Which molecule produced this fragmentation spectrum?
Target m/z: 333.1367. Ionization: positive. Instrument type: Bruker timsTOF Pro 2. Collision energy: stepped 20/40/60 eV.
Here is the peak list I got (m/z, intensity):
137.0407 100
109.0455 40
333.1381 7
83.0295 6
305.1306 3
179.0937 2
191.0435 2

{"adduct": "[M+H]+", "formula": "C16H17FN4O3", "smiles": "Cc1cc(F)ccc1C(=O)NC1CC(C(=O)O)CC1n1ccnn1", "name": "(3R,4S)-3-(4-fluoro-2-methylbenzamido)-4-(1H-1,2,3-triazol-1-yl)cyclopentane-1-carboxylic acid"}
